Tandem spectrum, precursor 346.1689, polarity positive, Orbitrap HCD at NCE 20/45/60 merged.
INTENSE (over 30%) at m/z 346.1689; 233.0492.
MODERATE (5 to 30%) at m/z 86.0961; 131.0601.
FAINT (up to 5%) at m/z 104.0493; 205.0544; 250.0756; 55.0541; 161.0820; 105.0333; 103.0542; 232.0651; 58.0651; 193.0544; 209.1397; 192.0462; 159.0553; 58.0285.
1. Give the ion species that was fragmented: [M+H]+
2. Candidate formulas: C17H23N5OS (-2.1 ppm), C18H24N3O2P (+2.9 ppm), C17H20FN5O2 (+4.4 ppm); 23 CHNOPSFCl formulas within 5 ppm
3. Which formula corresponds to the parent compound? C17H23N5OS
4. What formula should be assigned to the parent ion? C17H24N5OS+
5. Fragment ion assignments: 233.0492 C10H9N4OS+; 104.0493 C7H6N+; 86.0961 C5H12N+
6. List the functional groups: amide, thioether, benzene ring
7. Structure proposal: n1nc(SCC(=O)NC2CCCCC2C)n(N)c1-c1ccccc1
